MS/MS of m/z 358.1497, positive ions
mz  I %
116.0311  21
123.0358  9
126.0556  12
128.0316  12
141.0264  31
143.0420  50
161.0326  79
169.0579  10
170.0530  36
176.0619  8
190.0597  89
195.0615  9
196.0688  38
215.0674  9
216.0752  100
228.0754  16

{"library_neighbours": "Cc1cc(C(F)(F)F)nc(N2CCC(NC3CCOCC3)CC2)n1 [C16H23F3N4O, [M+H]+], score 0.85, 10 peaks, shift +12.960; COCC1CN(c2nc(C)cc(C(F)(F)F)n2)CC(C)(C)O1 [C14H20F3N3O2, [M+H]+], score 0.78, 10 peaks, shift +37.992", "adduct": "[M+H]+", "candidate_formulas": "C15H18F3N5O2 (+3.3 ppm), C17H19N5O4 (-3.6 ppm), C16H24ClN3O4 (-8.7 ppm), C21H16FN5 (+9.7 ppm); 63 CHNOPSFCl formulas within 10 ppm", "formula": "C15H18F3N5O2", "fragments": "216.0752 C9H9F3N3+; 190.0597 C7H7F3N3+; 170.0530 C7H6F2N3+; 161.0326 C6H4F3N2+; 143.0420 C6H5F2N2+", "groups": "amide; lactam; pyrimidine; trifluoromethyl", "smiles": "CNC(=O)C1CC(=O)N(C2CN(c3nc(C)cc(C(F)(F)F)n3)C2)C1", "name": "N-methyl-1-{1-[4-methyl-6-(trifluoromethyl)pyrimidin-2-yl]azetidin-3-yl}-5-oxopyrrolidine-3-carboxamide", "instrument": "Bruker timsTOF Pro 2", "collision_energy": "60 eV", "ccs": "179.3"}
